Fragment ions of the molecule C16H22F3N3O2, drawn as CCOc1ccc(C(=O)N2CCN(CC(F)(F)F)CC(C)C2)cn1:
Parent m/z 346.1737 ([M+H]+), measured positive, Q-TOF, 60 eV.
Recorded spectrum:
+++ [>30%]: 124.040	122.024	94.029 | ++ [5-30%]: 126.053	106.029	96.044	78.034	70.029
Ion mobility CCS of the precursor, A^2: 176.6
